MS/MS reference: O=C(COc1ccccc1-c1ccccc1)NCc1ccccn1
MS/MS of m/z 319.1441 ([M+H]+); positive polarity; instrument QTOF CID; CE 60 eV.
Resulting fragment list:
65.0387 10% (C5H5+); 77.0386 11% (C6H5+); 80.0496 15% (C5H6N+); 92.0496 100% (C6H6N+); 93.0575 40% (C6H7N+); 107.0607 72% (C6H7N2+); 115.0545 37%; 119.0372 12% (C7H5NO+); 125.0154 7%; 127.0546 29%; 128.0621 26%; 129.0701 28%; 131.0605 8% (C8H7N2+); 152.0628 18% (C12H8+); 153.0705 59% (C12H9+); 154.0776 33% (C12H10+); 155.0858 45% (C12H11+); 164.0629 12% (C13H8+); 165.0702 82% (C13H9+); 181.0649 8% (C13H9O+)
CCS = 174.2
